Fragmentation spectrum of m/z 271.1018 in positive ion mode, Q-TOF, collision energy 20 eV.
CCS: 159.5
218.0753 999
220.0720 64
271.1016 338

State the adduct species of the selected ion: [M+H]+. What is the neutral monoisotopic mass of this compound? 270.0939. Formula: C14H14N4S. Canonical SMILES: C1(c2nc(SCCC#N)nn2-c2ccccc2)CC1.
